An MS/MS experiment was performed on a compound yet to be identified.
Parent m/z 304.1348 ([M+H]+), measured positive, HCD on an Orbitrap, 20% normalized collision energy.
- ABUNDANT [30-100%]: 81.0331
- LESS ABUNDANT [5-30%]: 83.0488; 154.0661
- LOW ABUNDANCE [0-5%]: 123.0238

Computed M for [M+H]+: 304.1348 - 1.0073 = 303.1275
17 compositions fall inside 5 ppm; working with C17H18FNO3 (+1.5 ppm; RDBE 9).
Sub-formulas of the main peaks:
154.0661 C8H9FNO+, loss of C9H10O2
123.0238 C7H4FO+, loss of C10H15NO2
83.0488 C5H7O+, loss of C12H12FNO2
81.0331 C5H5O+, loss of C12H14FNO2
Parts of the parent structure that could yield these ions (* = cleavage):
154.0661 *CN(*)C(=O)c1ccccc1F
123.0238 *C(=O)c1ccccc1F
81.0331 *Cc1ccco1
Identified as c1ccoc1CN(C(=O)c1ccccc1F)C1CCOCC1 (molecular formula C17H18FNO3).
